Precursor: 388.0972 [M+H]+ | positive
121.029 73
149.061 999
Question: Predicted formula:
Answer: C18H17N3O5S
Question: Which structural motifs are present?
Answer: ester, benzene ring, pyrazole
Question: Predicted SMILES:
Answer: CCOc1ccccc1C(=O)Oc1cc(N)n(S(=O)(=O)c2ccccc2)n1
Question: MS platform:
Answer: Bruker timsTOF Pro 2
Question: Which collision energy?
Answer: 20 eV
Question: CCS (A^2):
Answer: 191.6
